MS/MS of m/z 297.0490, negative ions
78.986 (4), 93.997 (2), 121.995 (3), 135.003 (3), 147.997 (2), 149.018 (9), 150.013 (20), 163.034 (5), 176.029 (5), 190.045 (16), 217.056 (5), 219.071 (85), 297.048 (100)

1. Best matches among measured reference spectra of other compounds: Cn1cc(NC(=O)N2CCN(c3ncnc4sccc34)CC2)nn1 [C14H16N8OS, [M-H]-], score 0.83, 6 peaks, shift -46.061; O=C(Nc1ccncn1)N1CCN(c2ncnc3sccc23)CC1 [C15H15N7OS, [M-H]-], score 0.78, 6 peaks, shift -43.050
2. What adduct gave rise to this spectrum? [M-H]-
3. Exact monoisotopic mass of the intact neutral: 298.0558
4. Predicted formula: C11H14N4O2S2
5. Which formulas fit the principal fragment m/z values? 219.071 C10H11N4S-; 190.045 C9H8N3S-; 176.029 C8H6N3S-; 150.013 C6H4N3S-; 149.018 C7H5N2S-
6. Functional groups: sulfonamide; pyrrolidine; thiophene; pyrimidine
7. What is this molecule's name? 1-methanesulfonyl-N-{thieno[2,3-d]pyrimidin-4-yl}pyrrolidin-3-amine
8. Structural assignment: CS(=O)(=O)N1CCC(Nc2ncnc3sccc23)C1
9. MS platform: Bruker timsTOF Pro 2
10. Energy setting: stepped 20/40/60 eV
11. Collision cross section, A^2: 162.4
